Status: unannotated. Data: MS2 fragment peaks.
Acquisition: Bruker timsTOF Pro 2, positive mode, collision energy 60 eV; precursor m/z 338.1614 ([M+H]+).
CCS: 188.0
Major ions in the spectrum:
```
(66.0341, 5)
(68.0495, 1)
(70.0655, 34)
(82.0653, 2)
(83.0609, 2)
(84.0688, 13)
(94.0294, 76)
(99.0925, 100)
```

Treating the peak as [M+H]+ leaves a neutral of 338.1614 - 1.0073 = 337.1541 Da.
Q: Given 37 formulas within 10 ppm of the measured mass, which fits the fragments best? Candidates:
C18H19N5O2 +0.7 ppm, 100%
C12H25Cl2N7 -2.2 ppm, 100%
C13H20ClN9 +3.3 ppm, 100%
Product-ion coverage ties C18H19N5O2 with C12H25Cl2N7; formula assigned as C18H19N5O2 (+0.7 ppm, RDBE 12).
Diagnostic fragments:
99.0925 C5H11N2+, loss of C13H9N3O2
94.0294 C5H4NO+, loss of C13H16N4O
84.0688 C4H8N2+, loss of C14H12N3O2
70.0655 C4H8N+, loss of C14H12N4O2
66.0341 C4H4N+, loss of C14H16N4O2
Substructure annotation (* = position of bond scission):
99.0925 *CN1CCN(*)CC1
94.0294 *C(=O)c1ccc[nH]1
84.0688 *N1CCN(*)CC1
66.0341 *c1ccc[nH]1
ID: O=C(c1ccc[nH]1)N1CCN(Cc2nc(-c3ccccc3)no2)CC1  FORMULA: C18H19N5O2
